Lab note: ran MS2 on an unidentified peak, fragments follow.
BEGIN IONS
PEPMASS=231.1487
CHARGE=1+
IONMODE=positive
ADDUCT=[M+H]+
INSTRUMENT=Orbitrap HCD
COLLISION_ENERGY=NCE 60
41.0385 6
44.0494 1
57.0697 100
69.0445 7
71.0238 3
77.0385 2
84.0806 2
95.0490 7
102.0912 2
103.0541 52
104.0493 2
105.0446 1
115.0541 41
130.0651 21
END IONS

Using [M+H]+, the arithmetic 231.1487 - 1.0073 gives 230.1414 Da for M.
Formula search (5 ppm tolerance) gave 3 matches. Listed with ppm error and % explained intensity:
C14H18N2O -2.1 ppm, 100%
C9H18F4N2 +3.5 ppm, 41%
C7H15FN8 +4.6 ppm, 94%
A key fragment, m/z 95.0490, matches C6H7O+ derived from C14H18N2O and has no counterpart in C7H15FN8.
Looks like C14H18N2O is the answer: fragments fit, -2.1 ppm, RDBE 7.
Major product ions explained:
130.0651 C9H8N+, loss of C5H11NO
115.0541 C9H7+, loss of C5H12N2O
103.0541 C8H7+, loss of C6H12N2O
95.0490 C6H7O+, loss of C8H12N2
69.0445 C3H5N2+, loss of C11H14O
57.0697 C4H9+, loss of C10H10N2O; butyl cation
41.0385 C3H5+, loss of C11H14N2O
Fragment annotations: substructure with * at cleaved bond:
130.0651 *N=CCC(*)c1ccccc1
103.0541 *CC(*)c1ccccc1
69.0445 *C1CC=NN1*
57.0697 *C(C)(C)C
So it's CC(C)(C)C(=O)N1N=CCC1c1ccccc1, which fits C14H18N2O.
